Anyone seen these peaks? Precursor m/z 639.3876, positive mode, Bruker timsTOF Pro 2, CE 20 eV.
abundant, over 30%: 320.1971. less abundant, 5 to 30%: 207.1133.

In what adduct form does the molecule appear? [2M+H]+
neutral_monoisotopic_mass: 319.1896
Identify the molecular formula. C17H25N3O3
Formula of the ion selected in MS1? C34H51N6O6+
Key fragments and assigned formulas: 320.1971 C17H26N3O3+, 207.1133 C11H15N2O2+
Count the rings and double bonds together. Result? 7
Predicted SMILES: CC(C)C(C)NC(=O)N1CCN(C(=O)c2cccc(O)c2)CC1
Which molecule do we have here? 4-(3-hydroxybenzoyl)-N-(3-methylbutan-2-yl)piperazine-1-carboxamide
